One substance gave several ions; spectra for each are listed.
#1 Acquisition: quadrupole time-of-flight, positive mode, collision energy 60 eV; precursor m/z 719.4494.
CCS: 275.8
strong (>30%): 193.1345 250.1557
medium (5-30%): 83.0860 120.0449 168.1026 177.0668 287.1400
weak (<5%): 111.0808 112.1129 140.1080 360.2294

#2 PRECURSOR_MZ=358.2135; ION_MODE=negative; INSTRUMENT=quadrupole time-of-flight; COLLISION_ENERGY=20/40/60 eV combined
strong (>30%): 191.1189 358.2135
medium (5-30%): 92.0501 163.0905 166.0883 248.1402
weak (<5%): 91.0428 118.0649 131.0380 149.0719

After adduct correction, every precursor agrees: 359.2211 from 719.4494 as [2M+H]+; 359.2208 from 358.2135 as [M-H]-.
- What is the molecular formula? C20H29N3O3
- Assign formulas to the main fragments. from the [2M+H]+ precursor, 287.1400 C16H19N2O3+; 250.1557 C13H20N3O2+; 193.1345 C11H17N2O+; 177.0668 C9H9N2O2+; 120.0449 C7H6NO+
- Candidate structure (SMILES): CCN(CC)C(=O)c1cccc(NC(=O)CNC(=O)C2CCCCC2)c1
- What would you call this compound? 3-[2-(cyclohexylformamido)acetamido]-N,N-diethylbenzamide
